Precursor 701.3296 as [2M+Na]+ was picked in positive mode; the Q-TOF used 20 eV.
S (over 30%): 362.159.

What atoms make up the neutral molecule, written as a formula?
C18H21N5O2
What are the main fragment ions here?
362.159 C18H21N5NaO2+
